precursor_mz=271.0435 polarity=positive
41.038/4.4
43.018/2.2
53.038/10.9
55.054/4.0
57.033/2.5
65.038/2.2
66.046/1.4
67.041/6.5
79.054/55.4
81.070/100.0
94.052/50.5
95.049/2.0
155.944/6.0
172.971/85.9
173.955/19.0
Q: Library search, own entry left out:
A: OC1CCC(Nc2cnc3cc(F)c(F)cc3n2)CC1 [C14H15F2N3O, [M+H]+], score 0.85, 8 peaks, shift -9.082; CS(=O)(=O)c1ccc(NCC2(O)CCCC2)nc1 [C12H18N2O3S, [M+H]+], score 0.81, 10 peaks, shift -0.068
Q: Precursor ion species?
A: [M+H]+
Q: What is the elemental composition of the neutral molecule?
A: C11H15BrN2O
Q: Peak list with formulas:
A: 172.971 C5H6BrN2+, 155.944 C5H3BrN+, 94.052 C5H6N2+, 81.070 C6H9+, 79.054 C6H7+, 67.041 C4H5N+, 53.038 C4H5+, 41.038 C3H5+
Q: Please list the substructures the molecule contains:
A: alcohol; pyridine; aryl bromide
Q: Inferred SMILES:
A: OC1CCC(Nc2ccc(Br)cn2)CC1
Q: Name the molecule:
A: (1r,4r)-4-((5-bromopyridin-2-yl)amino)cyclohexanol
Q: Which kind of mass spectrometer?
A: Orbitrap ID-X
Q: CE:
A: NCE 60
